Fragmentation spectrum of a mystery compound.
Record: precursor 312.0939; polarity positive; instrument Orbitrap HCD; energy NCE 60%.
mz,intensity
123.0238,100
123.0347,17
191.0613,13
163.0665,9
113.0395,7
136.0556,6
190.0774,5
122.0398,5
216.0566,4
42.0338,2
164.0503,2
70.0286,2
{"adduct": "[M+H]+", "formula": "C17H11F2N3O", "smiles": "O=C(Nc1cnc(-c2ccc(F)cc2)nc1)c1ccc(F)cc1"}
